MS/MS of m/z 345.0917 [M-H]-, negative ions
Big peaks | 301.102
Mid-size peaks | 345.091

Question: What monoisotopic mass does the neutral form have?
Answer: 346.0987
Question: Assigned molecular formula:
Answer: C17H18N2O4S
Question: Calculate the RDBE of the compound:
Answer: 10
Question: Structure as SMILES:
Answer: O=C(O)c1csc(CN2CCCC2c2cccc3c2OCCO3)n1
Question: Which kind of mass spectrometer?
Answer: Bruker timsTOF Pro 2
Question: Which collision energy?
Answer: 20 eV
Question: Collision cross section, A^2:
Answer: 179.2
